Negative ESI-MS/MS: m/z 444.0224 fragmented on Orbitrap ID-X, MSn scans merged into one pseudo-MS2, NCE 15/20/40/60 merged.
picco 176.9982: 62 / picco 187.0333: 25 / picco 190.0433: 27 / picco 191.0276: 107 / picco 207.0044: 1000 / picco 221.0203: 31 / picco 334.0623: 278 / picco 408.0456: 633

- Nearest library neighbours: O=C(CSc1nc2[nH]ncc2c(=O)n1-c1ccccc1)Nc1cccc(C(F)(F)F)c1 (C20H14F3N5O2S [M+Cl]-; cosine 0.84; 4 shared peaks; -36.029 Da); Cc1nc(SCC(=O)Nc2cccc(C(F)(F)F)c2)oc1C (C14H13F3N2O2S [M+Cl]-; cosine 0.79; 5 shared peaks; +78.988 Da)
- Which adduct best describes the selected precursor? [M+Cl]-
- Monoisotopic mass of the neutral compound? 409.0530
- Candidate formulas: C18H14F3N3OS2 (-0.1 ppm), C12H8FN9O7 (-0.2 ppm), C10H17ClFN3O11 (-1.4 ppm), C15H15F3NO7P (-2.0 ppm), C10H18F2N3O8PS (+2.4 ppm); 115 CHNOPSFCl formulas within 5 ppm
- Formula: C18H14F3N3OS2
- MS2 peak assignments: 408.0456 C18H13F3N3OS2-
- Which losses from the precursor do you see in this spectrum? ClH (hydrogen chloride) to 408.0456
- Substructures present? amide, thioether, benzene ring, thiophene, pyrimidine, trifluoromethyl
- Suggested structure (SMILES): O=C(CSc1ncnc2sc3c(c12)CCC3)Nc1cccc(C(F)(F)F)c1
